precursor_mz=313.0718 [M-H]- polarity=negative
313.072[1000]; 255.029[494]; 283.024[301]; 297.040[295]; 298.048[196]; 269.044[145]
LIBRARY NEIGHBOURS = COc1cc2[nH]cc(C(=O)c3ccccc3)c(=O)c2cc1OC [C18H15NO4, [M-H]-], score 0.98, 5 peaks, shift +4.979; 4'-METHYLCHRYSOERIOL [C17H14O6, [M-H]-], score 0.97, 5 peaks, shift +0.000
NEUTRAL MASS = 314.0790
CANDIDATE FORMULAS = C17H14O6 (+0.1 ppm), C15H16F2O3S (+0.8 ppm), C10H11F5N4O2 (-3.6 ppm), C12H14F4O5 (+4.3 ppm); 35 CHNOPSFCl formulas within 5 ppm
FORMULA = C17H14O6
FRAGMENTS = 298.048 C16H10O6-, 297.040 C16H9O6-, 283.024 C15H7O6-, 269.044 C15H9O5-, 255.029 C14H7O5-
CLASS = Phenylpropanoids and polyketides > Flavonoids
NP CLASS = Shikimates and Phenylpropanoids; Flavonoids
SMILES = COc1cc(O)c2c(=O)cc(-c3ccc(O)c(OC)c3)oc2c1
NAME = Velutin
REPORTED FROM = Lethedon tannensis, Artemisia gmelinii, Vernonanthura nudiflora, Chromolaena meridensis and others
INSTRUMENT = Orbitrap ID-X
COLLISION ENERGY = NCE 20/45/60 merged
